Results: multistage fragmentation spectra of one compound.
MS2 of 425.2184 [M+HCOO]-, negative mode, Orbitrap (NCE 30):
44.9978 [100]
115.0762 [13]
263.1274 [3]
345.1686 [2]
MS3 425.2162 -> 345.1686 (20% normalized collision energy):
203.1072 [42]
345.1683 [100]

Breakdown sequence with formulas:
C22H33O8- -(C2H8O3)-> C20H25O5-
Formula: C21H32O6
Smiles: CCCCCC(=O)OC1C=C2C(=O)OCC2(O)C2(C)CCC(O)C(C)(C)C12
Name: (7,9b-Dihydroxy-6,6,9a-trimethyl-3-oxo-1,5,5a,7,8,9-hexahydrobenzo[e][2]benzofuran-5-yl) hexanoate
